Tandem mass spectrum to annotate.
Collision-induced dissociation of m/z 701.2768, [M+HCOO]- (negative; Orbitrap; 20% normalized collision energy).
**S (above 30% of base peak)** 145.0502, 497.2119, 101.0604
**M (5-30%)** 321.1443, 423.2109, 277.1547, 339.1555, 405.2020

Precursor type [M+HCOO]-; M(neutral) = 701.2768 - 44.9982 = 656.2786 Da.
Even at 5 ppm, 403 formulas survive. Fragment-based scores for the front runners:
C35H37F5N4O3 0.0 ppm, 100%
C41H38F2N4S +0.1 ppm, 100%
C25H45ClN6O12 +0.3 ppm, 100%
C33H34F2N10O3 +0.4 ppm, 100%
C30H44N2O14 -1.0 ppm, 100%
Candidate C30H44N2O14 preferred (-1.0 ppm, RDBE 10); candidates such as C35H37F5N4O3 achieve the same coverage only with more heteroatom kinds.
Fragment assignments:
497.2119 C23H33N2O10-, loss of C8H12O6
321.1443 C16H21N2O5-, loss of C15H24O11
277.1547 C15H21N2O3-, loss of C16H24O13
145.0502 C6H9O4-, loss of C25H36N2O12
101.0604 C5H9O2-, loss of C26H36N2O14
So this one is amyloid P-IN-1, C30H44N2O14, with SMILES O=C(OCOC(=O)C1CCCN1C(=O)CCCCC(=O)N1CCCC1C(=O)OCOC(=O)OC1CCOCC1)OC1CCOCC1.
